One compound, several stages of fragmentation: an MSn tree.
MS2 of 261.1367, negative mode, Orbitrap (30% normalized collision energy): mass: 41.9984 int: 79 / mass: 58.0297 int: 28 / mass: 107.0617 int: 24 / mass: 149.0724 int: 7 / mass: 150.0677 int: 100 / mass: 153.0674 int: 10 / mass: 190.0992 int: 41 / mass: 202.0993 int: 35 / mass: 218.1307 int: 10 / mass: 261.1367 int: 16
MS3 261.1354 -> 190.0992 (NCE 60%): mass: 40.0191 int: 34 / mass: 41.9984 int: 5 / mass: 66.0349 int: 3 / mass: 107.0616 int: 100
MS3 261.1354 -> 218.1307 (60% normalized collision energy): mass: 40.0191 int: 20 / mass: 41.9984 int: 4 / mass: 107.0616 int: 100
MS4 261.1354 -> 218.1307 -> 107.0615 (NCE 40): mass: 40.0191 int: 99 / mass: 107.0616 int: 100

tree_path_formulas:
C13H17N4O2- -(C3H5NO)-> C10H12N3O-
C13H17N4O2- -(CHNO)-> C12H16N3O- -(C6H9NO)-> C6H7N2-
Adduct	[M-H]-
Formula	C13H18N4O2
Smiles	Cc1ncc(C(=O)NC2(CC(N)=O)CCC2)c(C)n1
